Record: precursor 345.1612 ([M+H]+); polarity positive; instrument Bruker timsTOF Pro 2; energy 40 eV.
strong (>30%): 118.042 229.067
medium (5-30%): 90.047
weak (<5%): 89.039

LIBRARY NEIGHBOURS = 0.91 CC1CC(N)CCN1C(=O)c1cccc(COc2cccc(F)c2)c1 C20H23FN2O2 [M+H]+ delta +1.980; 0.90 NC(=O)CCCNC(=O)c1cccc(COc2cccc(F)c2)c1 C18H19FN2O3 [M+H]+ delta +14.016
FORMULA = C19H21FN2O3
PRECURSOR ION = C19H22FN2O3+
RDBE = 10
GROUPS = amide; benzene ring; aryl fluoride
SMILES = CC(NC(=O)c1cccc(COc2cccc(F)c2)c1)C(=O)N(C)C
